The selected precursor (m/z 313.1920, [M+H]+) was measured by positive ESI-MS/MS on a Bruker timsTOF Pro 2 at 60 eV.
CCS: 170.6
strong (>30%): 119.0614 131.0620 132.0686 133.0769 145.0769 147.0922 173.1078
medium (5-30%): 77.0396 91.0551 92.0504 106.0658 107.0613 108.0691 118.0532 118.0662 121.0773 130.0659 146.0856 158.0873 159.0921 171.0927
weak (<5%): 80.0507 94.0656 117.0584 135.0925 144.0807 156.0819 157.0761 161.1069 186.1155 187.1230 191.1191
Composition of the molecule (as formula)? C19H24N2O2. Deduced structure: OC1CCN(c2ccccc2NCCOc2ccccc2)CC1.
